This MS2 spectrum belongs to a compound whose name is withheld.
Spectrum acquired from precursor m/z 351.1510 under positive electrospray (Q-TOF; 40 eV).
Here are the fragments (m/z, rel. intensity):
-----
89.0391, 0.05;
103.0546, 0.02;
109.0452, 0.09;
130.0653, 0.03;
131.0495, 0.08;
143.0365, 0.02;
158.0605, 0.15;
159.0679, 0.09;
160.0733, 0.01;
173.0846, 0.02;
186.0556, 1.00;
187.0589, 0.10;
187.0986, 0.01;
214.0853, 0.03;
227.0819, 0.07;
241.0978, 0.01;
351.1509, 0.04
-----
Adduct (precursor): [M+H]+
Assigned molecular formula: C21H19FN2O2
Annotated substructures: amide, benzene ring, pyridine, aryl fluoride
Annotation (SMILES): Cn1cc(C(=O)N(Cc2cccc(F)c2)C2CC2)c2ccccc2c1=O
